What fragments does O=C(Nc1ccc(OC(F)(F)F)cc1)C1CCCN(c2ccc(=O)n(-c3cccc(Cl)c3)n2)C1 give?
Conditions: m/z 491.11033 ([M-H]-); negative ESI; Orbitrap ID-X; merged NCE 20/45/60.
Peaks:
{"peakList": {"176.03238": 100, "246.04337": 78, "84.99039": 60, "491.10980": 31, "126.01166": 29}}
